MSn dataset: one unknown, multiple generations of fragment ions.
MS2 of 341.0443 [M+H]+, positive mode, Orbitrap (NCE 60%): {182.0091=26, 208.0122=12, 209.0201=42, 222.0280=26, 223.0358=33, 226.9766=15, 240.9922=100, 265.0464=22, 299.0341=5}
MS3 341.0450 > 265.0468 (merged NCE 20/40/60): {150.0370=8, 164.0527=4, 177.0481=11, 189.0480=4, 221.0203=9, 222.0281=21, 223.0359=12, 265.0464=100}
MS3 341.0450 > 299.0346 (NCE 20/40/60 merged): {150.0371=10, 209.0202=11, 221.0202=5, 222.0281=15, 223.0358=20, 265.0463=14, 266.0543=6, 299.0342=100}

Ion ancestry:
C14H17N2O2S3+ -(C2H2O)-> C12H15N2OS3+
Based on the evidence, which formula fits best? C14H16N2O2S3
Resolved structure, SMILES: CC(=O)CSc1nc(SCC(C)=O)c2c(C)c(C)sc2n1
